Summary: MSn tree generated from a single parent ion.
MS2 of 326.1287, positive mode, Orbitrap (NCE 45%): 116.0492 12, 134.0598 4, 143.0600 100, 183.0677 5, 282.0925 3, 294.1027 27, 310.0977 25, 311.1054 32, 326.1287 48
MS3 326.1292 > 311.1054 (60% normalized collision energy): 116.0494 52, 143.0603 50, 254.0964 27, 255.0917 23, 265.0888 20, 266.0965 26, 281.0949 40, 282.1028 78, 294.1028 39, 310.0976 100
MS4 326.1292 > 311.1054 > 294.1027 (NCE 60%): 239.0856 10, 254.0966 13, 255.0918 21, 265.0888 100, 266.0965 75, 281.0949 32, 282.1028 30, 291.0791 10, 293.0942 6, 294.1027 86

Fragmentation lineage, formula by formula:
C21H16N3O+ -(CH3)-> C20H13N3O+ -(HO)-> C20H12N3+
Adduct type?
[M+H]+
Molecular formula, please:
C21H15N3O
Give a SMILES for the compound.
COc1ccc2ccccc2c1-c1nnc2ccc3ccccc3n12
Identify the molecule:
1-(2-methoxynaphthalen-1-yl)-[1,2,4]triazolo[4,3-a]quinoline
